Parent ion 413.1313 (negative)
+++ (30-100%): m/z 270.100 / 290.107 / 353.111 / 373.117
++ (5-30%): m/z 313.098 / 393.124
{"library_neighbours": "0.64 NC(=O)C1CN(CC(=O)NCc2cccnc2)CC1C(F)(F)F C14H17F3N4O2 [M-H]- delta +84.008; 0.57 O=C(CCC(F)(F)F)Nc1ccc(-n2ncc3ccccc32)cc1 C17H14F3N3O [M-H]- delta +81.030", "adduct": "[M-H]-", "formula": "C17H20F6N2O3", "fragments": "393.124 C17H18F5N2O3-, 373.117 C17H17F4N2O3-, 353.111 C17H16F3N2O3-, 313.098 C12H14F5N2O2-, 290.107 C15H15FN2O3-", "groups": "amide, secondary amine, benzene ring, piperidine, trifluoromethyl", "smiles": "C1CCCC(CNC(=O)c2cc(OCC(F)(F)F)ccc2OCC(F)(F)F)N1", "name": "flecainide", "instrument": "Orbitrap ID-X", "collision_energy": "NCE 15"}
